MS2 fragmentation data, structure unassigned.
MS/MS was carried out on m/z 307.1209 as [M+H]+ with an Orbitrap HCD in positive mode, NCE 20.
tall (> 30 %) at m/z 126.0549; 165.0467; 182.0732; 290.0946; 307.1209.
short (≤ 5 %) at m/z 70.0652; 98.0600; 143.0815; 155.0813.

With [M+H]+ as the ion type, we get M = 307.1209 - 1.0073 = 306.1136.
Candidate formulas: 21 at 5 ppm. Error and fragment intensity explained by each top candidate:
C16H19ClN2O2 +0.4 ppm, 100%
C15H19N2O3P +1.0 ppm, 100%
C11H16F2N4O4 -1.1 ppm, 100%
Fragment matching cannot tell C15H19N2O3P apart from C16H19ClN2O2; the correct formula is C16H19ClN2O2 (+0.4 ppm, RDBE 8).
Fragment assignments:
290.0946 C16H17ClNO2+, loss of ammonia (H3N)
182.0732 C10H13ClN+, loss of C6H7NO2
165.0467 C10H10Cl+, loss of C6H10N2O2
143.0815 C6H11N2O2+, loss of C10H9Cl
126.0549 C6H8NO2+, loss of C10H12ClN
Each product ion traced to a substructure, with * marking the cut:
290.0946 *CCC(CC(*)=O)C(=O)N1CCCC1c1ccc(Cl)cc1
182.0732 *N1CCCC1c1ccc(Cl)cc1
165.0467 *CCCC(*)c1ccc(Cl)cc1
143.0815 *N(*)C(=O)C1CCNC(=O)C1
Taken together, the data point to O=C1CC(C(=O)N2CCCC2c2ccc(Cl)cc2)CCN1 (C16H19ClN2O2).
